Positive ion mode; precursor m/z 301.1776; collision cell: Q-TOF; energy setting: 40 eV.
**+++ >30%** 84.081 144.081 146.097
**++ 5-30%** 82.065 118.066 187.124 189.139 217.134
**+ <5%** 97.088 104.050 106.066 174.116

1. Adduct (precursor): [M+H]+
2. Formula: C15H20N6O
3. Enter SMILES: C1CCC(N(C)Cc2nnnn2C)C(=O)N1c1ccccc1
